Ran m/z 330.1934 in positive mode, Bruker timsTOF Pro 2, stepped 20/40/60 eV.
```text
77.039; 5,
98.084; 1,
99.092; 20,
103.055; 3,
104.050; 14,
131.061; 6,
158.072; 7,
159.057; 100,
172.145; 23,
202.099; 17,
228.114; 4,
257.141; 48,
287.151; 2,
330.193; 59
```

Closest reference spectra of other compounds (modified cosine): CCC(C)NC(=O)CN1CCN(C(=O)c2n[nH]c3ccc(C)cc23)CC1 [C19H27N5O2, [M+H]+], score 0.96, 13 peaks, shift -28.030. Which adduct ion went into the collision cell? [M+H]+. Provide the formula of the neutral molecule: C17H23N5O2. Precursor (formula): C17H24N5O2+. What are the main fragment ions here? 257.141 C14H17N4O+; 202.099 C11H12N3O+; 172.145 C8H18N3O+; 159.057 C9H7N2O+; 99.092 C5H11N2+. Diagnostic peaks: 77.039 = phenyl. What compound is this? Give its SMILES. CCNC(=O)CN1CCN(C(=O)c2n[nH]c3ccc(C)cc23)CC1.
